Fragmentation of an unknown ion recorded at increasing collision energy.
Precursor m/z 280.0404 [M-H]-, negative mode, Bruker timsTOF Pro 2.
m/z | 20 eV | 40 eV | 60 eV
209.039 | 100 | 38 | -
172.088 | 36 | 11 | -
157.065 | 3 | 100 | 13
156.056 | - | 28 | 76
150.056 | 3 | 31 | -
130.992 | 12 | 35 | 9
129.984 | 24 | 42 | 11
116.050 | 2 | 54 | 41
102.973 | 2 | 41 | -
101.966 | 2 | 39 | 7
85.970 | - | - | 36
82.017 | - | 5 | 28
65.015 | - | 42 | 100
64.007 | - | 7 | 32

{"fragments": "150.056 C8H8NO2-; 130.992 C3H3N2O2S-; 129.984 C3H2N2O2S-; 116.050 C8H6N-; 65.015 C3HN2-", "formula": "C11H11N3O4S", "smiles": "CN(c1ccccc1C(=O)O)S(=O)(=O)c1cn[nH]c1"}
